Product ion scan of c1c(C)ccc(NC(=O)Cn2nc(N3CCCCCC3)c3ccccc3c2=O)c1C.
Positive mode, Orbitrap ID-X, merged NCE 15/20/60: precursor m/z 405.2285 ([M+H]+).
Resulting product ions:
**LARGE (> 30 %)** 284.139 229.134
**MEDIUM (5–30 %)** 256.144 147.055 55.054
**SMALL (≤ 5 %)** 130.029 159.055 405.229
